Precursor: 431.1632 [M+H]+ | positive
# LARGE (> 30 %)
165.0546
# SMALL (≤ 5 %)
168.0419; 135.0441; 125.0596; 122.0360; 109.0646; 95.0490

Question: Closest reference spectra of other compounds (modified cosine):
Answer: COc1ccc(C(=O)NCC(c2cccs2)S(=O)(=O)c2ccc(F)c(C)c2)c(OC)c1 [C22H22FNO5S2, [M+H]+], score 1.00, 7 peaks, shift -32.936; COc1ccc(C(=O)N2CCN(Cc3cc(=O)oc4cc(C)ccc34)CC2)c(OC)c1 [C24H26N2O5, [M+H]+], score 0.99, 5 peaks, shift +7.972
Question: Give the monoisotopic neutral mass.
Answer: 430.1562
Question: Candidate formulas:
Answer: C22H26N2O5S (-0.7 ppm), C14H26Cl2F2N8O (-3.6 ppm), C16H31ClN2O7S (+4.4 ppm); 106 CHNOPSFCl formulas within 5 ppm
Question: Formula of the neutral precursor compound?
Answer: C22H26N2O5S
Question: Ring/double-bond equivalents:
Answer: 11
Question: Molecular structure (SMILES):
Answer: COc1ccc(C(=O)N2CCc3cc(S(=O)(=O)NC4CCCC4)ccc32)c(OC)c1
Question: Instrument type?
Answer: Orbitrap ID-X
Question: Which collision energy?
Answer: 60% (normalized)
